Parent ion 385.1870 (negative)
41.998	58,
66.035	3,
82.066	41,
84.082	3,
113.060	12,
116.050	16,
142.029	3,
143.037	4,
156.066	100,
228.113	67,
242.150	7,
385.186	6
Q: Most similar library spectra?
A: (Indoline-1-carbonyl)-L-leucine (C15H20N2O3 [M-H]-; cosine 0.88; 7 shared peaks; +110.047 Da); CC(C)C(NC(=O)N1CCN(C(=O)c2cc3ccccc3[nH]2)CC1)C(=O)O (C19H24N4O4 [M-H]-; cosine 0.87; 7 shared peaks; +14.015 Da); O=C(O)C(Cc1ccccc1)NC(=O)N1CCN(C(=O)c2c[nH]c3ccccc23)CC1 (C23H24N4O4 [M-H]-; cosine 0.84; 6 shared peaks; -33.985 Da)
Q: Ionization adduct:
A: [M-H]-
Q: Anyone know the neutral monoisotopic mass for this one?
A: 386.1954
Q: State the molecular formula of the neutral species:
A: C20H26N4O4
Q: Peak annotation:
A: 228.113 C13H14N3O-; 156.066 C7H10NO3-; 41.998 CNO-
Q: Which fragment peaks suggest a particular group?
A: 41.998 = cyanate
Q: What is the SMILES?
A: CCC(C)C(NC(=O)N1CCN(C(=O)c2cc3ccccc3[nH]2)CC1)C(=O)O
Q: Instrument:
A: Orbitrap ID-X, MSn scans merged into one pseudo-MS2
Q: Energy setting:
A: stepped or merged NCE 20/30/40/60
